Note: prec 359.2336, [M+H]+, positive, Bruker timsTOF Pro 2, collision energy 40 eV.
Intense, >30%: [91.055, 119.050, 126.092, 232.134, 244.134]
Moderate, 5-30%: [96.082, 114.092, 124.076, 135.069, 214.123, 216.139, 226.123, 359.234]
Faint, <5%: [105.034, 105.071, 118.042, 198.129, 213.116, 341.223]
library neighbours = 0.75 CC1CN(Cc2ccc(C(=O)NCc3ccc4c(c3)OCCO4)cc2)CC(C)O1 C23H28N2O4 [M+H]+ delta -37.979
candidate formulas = C21H30N2O3 (+1.9 ppm), C20H35ClO3 (-3.2 ppm), C19H27FN6 (-5.0 ppm), C16H28F2N6O (-8.2 ppm), C13H31FN4O6 (+9.9 ppm); 29 CHNOPSFCl formulas within 10 ppm
formula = C21H30N2O3
precursor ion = C21H31N2O3+
smiles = O=C(c1ccc(CN2CCC(CO)CC2)cc1)N1CCCC2COCC21
